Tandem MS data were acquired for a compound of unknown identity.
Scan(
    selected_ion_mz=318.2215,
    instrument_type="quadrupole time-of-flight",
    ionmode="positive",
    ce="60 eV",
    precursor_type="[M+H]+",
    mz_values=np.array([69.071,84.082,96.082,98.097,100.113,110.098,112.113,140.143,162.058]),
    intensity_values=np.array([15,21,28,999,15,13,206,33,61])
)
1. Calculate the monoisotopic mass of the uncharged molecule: 317.2137
2. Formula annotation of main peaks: 162.058 C6H12NO2S+; 140.143 C9H18N+; 112.113 C7H14N+; 98.097 C6H12N+
3. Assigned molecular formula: C15H31N3O2S
4. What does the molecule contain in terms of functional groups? secondary amine; tertiary amine; sulfonamide; piperidine
5. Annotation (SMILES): CC1CCCCN1CCCNS(=O)(=O)CC1CCNCC1
6. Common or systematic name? N-[3-(2-methylpiperidin-1-yl)propyl]-1-(piperidin-4-yl)methanesulfonamide
